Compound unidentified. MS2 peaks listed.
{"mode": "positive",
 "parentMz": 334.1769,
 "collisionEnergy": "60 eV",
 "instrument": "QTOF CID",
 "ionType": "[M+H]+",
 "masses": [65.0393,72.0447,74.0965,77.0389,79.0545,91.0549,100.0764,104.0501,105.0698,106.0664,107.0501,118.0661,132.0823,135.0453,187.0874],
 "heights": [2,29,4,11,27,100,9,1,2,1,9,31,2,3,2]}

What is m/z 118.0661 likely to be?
C8H8N+
Name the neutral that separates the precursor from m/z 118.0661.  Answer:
C9H16N2O4
Hallmark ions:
91.0549 = benzyl/tropylium; 77.0389 = phenyl
What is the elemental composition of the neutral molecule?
C17H23N3O4
Unsaturation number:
8
Canonical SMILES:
CCN(CC)C(=O)NC1CCN(C(C(=O)O)c2ccccc2)C1=O
